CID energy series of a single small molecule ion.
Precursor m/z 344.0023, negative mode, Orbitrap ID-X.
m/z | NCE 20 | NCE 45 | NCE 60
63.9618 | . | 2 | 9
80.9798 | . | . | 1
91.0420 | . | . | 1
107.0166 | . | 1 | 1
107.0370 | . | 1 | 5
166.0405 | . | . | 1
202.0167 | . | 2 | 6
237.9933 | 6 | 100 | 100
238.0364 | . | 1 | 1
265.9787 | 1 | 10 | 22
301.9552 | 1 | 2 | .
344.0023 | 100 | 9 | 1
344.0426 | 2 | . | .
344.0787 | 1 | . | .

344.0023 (C13H12Cl2N3O2S-) is most intense at low collision energy but is overtaken by 237.9933 (C10H6Cl2N3-) at high collision energy.
Question: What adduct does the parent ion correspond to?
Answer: [M-H]-
Question: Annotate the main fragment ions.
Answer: 237.9933 C10H6Cl2N3-
Question: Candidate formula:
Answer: C13H13Cl2N3O2S
Question: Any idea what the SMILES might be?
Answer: c1(S(=O)(=O)C(C)C)ccccc1Nc1nc(Cl)ncc1Cl
